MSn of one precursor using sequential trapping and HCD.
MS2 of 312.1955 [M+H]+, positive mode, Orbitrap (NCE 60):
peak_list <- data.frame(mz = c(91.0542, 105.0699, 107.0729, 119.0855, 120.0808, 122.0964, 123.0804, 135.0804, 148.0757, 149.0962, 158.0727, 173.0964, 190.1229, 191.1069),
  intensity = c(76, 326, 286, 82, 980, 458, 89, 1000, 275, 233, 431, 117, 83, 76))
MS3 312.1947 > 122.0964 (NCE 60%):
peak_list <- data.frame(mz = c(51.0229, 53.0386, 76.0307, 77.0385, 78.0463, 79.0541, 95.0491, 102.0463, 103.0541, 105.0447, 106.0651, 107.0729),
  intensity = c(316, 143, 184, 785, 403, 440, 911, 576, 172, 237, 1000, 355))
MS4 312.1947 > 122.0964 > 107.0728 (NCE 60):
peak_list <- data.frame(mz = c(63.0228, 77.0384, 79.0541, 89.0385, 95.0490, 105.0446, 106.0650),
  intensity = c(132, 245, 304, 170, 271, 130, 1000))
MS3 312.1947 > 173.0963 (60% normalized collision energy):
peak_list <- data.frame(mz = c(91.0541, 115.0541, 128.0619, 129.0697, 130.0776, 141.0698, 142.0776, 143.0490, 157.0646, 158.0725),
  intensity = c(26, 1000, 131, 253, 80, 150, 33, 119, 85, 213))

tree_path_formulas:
C20H26NO2+ -(C12H14O2)-> C8H12N+ -(CH3)-> C7H9N+
C20H26NO2+ -(C8H13NO)-> C12H13O+
- Neutral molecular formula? C20H25NO2
- What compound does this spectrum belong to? N-(2,5-dimethylphenyl)-4-(4-methoxy-3-methylphenyl)butanamide
- Canonical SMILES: COc1ccc(CCCC(=O)Nc2cc(C)ccc2C)cc1C
